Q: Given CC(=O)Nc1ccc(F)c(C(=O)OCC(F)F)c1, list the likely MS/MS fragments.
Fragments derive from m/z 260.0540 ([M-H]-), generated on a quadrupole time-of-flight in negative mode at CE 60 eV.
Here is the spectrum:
ProductMz = 88.020, 89.028, 108.024, 108.027, 109.033, 116.015, 132.047, 136.021
I(rel) = 0.794, 1.000, 0.059, 0.031, 0.588, 0.438, 0.024, 0.752
assignment = -, C6H3N-, C6H3FN-, -, C6H4FN-, -, -, C7H3FNO-
